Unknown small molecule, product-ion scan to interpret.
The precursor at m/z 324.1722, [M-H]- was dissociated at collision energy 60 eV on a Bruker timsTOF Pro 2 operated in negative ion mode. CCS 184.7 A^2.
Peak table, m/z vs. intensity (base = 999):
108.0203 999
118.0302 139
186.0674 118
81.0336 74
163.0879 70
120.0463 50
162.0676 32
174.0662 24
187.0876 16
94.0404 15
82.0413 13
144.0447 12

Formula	C19H23N3O2
Smiles	COc1ccc(Cn2nccc2NC(=O)C2CC3CCC2C3)cc1
